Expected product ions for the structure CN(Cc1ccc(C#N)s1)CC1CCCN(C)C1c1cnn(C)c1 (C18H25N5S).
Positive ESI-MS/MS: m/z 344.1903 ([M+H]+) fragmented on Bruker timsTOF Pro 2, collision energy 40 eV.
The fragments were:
strong (>30%): 122.007 [C6H4NS+]
medium (5-30%): 165.049 [C8H9N2S+]
Ion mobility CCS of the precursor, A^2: 184.7
